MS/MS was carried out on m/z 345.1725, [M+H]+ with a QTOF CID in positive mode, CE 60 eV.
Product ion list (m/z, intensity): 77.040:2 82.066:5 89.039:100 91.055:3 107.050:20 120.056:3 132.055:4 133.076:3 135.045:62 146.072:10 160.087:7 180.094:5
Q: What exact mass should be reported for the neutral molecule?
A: 344.1649
Q: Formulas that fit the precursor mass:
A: C18H21FN4O2 (+1.1 ppm), C15H22F2N4O3 (-2.2 ppm), C10H20N10O4 (-4.9 ppm), C13H30ClN2O4P (+6.0 ppm), C13H24N6O3S (+6.3 ppm); 52 CHNOPSFCl formulas within 10 ppm
Q: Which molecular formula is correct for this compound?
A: C18H21FN4O2
Q: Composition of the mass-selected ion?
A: C18H22FN4O2+
Q: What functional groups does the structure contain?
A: amide, alcohol, benzene ring, pyrrolidine, pyrimidine
Q: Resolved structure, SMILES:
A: CN(CC1CC(F)CN1c1ccncn1)C(=O)c1cccc(CO)c1
